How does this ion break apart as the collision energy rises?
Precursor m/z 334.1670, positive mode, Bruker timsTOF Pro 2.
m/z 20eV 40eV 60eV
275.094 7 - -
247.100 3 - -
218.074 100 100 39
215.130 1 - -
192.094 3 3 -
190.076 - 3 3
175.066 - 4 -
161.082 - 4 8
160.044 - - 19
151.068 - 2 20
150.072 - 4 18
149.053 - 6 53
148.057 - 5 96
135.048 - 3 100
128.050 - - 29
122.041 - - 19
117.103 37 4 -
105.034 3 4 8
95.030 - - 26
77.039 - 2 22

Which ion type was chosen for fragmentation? [M+H]+
For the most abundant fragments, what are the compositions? 218.074 C11H9FN3O+; 160.044 C9H5FN2+; 117.103 C5H13N2O+; 95.030 C6H4F+; 77.039 C6H5+
What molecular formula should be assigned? C16H20FN5O2
Proposed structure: CCCNC(=O)CNC(=O)Nc1cc(C)n(-c2cccc(F)c2)n1
